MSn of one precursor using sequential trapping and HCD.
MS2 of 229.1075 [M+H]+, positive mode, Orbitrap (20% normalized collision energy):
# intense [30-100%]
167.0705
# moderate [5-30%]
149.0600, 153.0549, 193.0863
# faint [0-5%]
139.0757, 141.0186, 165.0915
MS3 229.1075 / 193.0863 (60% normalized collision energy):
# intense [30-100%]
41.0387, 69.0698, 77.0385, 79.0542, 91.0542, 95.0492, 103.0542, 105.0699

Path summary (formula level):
C11H17O5+, minus H4O2 gives C11H13O3+
Provide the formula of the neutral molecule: C11H16O5
Deduced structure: COc1cc(=O)oc(C(C)C(C)O)c1CO
Which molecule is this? (7S,8R)-(-)-Chlamydospordiol
Which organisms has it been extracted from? Gibberella tricincta
